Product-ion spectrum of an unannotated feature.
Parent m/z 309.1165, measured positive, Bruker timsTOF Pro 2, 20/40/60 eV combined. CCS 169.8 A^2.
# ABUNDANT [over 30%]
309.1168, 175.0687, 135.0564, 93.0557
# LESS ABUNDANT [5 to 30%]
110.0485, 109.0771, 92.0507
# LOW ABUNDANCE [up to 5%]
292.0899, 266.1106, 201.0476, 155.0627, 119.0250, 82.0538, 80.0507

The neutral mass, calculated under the [M+H]+ assumption, is 309.1165 - 1.0073 = 308.1092 Da.
Within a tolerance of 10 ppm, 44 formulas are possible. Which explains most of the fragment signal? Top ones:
C16H18ClFN2O +0.2 ppm, 100%
C15H18FN2O2P +0.7 ppm, 100%
C11H15F3N4O3 -1.3 ppm, 100%
C14H14F2N4O2 +2.4 ppm, 100%
C17H13FN4O +6.1 ppm, 100%
Candidates C14H14F2N4O2 and C11H15F3N4O3 explain the spectrum equally; C14H14F2N4O2 is correct (+2.4 ppm, RDBE 9).
Can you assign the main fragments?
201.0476 C8H7F2N2O2+, loss of C6H8N2
175.0687 C7H9F2N2O+, loss of C7H6N2O
82.0538 C4H6N2+, loss of C10H9F2N2O2
These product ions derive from O=C(NCc1cccnc1)Nc1cccc(OCC(F)F)n1, molecular formula C14H14F2N4O2.
